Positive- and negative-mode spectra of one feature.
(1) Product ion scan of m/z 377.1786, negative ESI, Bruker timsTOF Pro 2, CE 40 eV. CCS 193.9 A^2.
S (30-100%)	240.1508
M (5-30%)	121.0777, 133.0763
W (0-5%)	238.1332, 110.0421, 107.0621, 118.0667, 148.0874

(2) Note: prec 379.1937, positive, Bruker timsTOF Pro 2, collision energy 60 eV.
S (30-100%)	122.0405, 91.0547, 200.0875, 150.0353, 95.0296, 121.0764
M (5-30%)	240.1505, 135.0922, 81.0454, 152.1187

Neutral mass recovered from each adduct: 378.1859 from 377.1786 as [M-H]-; 378.1864 from 379.1937 as [M+H]+.
{"formula": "C22H23FN4O", "fragments": "from the [M-H]- precursor, 240.1508 C15H18N3-, 133.0763 C8H9N2-, 121.0777 C7H9N2-", "smiles": "O=C(Nc1ccc(F)cc1)C(c1ccccc1)N1CCC(c2ccn[nH]2)CC1", "name": "N-(4-fluorophenyl)-2-phenyl-2-[4-(1H-pyrazol-5-yl)piperidin-1-yl]acetamide"}
